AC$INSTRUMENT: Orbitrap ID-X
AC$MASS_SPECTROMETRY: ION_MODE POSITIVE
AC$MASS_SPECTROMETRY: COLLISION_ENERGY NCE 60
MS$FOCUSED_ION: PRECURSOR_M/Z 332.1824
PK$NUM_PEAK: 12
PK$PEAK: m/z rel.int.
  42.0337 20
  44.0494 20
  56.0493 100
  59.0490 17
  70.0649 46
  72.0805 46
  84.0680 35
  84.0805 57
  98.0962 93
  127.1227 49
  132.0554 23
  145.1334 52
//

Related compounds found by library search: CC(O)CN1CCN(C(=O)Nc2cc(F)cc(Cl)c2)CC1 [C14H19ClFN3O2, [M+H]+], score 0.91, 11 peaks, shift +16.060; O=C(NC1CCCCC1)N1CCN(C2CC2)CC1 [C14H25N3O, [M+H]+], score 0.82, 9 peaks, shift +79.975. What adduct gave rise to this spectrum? [M+H]+. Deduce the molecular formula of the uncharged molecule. C15H21N7O2. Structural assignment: c1cc(NC(=O)N2CCN(CC(C)O)CC2)ccc1-n1cnnn1.
